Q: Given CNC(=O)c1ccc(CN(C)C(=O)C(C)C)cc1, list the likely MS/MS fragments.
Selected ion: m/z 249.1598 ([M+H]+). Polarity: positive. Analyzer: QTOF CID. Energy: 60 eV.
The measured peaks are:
m/z  Intensity
65.0392  0.03
77.0388  0.28
78.0461  0.18
79.0541  0.06
80.0495  0.02
89.0389  0.25
90.0467  0.49
91.0543  0.33
103.0539  0.03
104.0498  0.07
105.0576  0.11
107.0496  0.12
118.0419  0.09
118.0648  0.06
119.0731  0.17
120.0810  1.00
